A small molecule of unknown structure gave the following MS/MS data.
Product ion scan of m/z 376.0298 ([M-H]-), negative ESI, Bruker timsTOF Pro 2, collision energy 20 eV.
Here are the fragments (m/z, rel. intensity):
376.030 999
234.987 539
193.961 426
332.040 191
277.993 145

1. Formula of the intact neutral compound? C16H16BrN3O3
2. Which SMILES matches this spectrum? Cc1cc(C(=O)N2CCC(C(=O)O)C2)nn1-c1ccc(Br)cc1
